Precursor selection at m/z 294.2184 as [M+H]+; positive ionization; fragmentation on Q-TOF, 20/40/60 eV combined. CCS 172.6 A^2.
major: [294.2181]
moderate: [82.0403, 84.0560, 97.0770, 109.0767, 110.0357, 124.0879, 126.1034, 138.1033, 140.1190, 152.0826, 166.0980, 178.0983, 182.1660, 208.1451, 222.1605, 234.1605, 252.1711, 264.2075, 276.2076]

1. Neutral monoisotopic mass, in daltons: 293.2103
2. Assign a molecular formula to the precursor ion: C16H28N3O2+
3. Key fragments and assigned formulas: 276.2076 C16H26N3O+, 264.2075 C15H26N3O+, 234.1605 C13H20N3O+, 208.1451 C11H18N3O+, 182.1660 C10H20N3+, 140.1190 C7H14N3+, 138.1033 C7H12N3+, 124.0879 C6H10N3+
4. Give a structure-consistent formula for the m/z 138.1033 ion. C7H12N3+
5. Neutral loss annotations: H2O (water) to 276.2076, CH2O (formaldehyde) to 264.2075
6. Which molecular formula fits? C16H27N3O2
7. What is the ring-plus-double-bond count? 5
8. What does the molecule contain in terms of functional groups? amide; pyrazole
9. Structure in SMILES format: C(=O)(CCC1CCO1)Nc1cnn(CC(C)C)c1C(C)C
